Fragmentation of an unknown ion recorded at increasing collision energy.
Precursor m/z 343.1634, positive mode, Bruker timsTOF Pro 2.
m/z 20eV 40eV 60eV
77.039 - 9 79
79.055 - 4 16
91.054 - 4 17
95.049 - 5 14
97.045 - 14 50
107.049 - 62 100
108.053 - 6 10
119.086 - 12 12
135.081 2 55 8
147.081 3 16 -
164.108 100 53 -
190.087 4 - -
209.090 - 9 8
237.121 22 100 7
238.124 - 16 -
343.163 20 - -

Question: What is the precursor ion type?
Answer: [M+H]+
Question: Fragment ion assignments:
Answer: 237.121 C10H16F3N2O+; 135.081 C9H11O+; 119.086 C9H11+; 107.049 C7H7O+; 97.045 C6H6F+; 95.049 C6H7O+; 91.054 C7H7+; 79.055 C6H7+
Question: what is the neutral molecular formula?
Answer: C17H21F3N2O2
Question: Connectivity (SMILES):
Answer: CC1COc2ccccc2CN1C(=O)NCC1(C(F)(F)F)CCC1
